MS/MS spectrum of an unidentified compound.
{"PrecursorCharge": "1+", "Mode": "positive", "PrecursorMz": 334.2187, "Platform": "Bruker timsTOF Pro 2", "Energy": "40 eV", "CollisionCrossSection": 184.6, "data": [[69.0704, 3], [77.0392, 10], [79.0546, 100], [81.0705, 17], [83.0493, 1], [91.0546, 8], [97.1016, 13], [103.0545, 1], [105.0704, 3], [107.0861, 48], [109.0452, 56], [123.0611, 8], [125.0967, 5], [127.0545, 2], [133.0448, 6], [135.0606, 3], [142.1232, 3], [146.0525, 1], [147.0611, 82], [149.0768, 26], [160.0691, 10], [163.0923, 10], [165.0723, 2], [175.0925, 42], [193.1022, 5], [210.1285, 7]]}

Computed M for [M+H]+: 334.2187 - 1.0073 = 333.2114
A 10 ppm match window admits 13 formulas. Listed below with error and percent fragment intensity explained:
C13H28FN7S +1.0 ppm, 58%
C20H28FNO2 +3.0 ppm, 96%
C13H25F2N7O +7.7 ppm, 64%
C15H26F3N5 -7.8 ppm, 60%
Formula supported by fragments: C20H28FNO2, +3.0 ppm, RDBE 7.
Consistent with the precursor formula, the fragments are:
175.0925 C12H12F+, loss of C8H17NO2
149.0768 C10H10F+, loss of C10H19NO2
147.0611 C10H8F+, loss of C10H21NO2
109.0452 C7H6F+, loss of C13H23NO2; fluorobenzyl
79.0546 C6H7+, loss of C14H22FNO2
Fragment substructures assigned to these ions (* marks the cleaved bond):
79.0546 *c1cccc(*)c1
The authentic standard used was 3-cyclopentyl-N-{[4-(3-fluorophenyl)oxan-4-yl]methyl}propanamide, C20H28FNO2, SMILES O=C(CCC1CCCC1)NCC1(c2cccc(F)c2)CCOCC1.
